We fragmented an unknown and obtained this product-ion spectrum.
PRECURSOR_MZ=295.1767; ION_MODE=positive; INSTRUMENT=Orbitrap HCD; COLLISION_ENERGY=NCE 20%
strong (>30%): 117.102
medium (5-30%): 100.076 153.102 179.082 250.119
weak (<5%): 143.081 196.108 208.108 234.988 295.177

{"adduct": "[M+H]+", "formula": "C14H22N4O3", "smiles": "C1CCCc2c(NC(=O)NCCC(=O)N(C)C)noc2C1"}
